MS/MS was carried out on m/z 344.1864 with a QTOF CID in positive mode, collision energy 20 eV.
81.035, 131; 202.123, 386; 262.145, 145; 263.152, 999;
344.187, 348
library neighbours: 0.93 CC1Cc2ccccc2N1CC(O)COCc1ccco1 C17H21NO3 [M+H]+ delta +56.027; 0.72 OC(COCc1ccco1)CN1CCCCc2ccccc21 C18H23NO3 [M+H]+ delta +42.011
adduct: [M+H]+
neutral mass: 343.1784
formula: C20H25NO4
fragments: 263.152 C15H21NO3+; 262.145 C15H20NO3+; 202.123 C13H16NO+; 81.035 C5H5O+
groups: alcohol, aniline nitrogen, benzene ring, furan
smiles: OC(COCc1ccco1)CN1CC2(CCOCC2)c2ccccc21
name: 1-{1,2-dihydrospiro[indole-3,4'-oxan]-1-yl}-3-[(furan-2-yl)methoxy]propan-2-ol
